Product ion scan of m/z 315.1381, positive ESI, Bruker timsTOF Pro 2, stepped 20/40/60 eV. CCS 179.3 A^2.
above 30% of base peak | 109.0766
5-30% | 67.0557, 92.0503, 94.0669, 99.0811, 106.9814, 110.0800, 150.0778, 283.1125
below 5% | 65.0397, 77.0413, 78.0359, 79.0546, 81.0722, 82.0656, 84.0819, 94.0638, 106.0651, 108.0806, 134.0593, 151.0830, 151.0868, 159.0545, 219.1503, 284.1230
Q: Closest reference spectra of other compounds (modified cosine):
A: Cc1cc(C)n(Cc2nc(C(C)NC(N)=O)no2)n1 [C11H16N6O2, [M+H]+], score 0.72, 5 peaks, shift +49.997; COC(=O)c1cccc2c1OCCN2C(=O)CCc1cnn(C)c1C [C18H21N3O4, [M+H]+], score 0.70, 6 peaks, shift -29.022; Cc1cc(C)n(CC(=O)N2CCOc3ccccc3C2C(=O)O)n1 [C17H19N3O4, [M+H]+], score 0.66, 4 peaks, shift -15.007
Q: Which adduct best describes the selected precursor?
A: [M+H]+
Q: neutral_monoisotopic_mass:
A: 314.1300
Q: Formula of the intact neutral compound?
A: C14H22N2O4S
Q: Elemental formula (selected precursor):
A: C14H23N2O4S+
Q: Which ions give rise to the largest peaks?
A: 284.1230 C13H20N2O3S+, 283.1125 C13H19N2O3S+, 151.0868 C8H11N2O+, 109.0766 C6H9N2+, 99.0811 C6H11O+, 79.0546 C6H7+, 67.0557 C5H7+, 65.0397 C5H5+
Q: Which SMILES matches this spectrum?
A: COC1(c2noc(CS(=O)(=O)C3CCCC3)n2)CCCC1
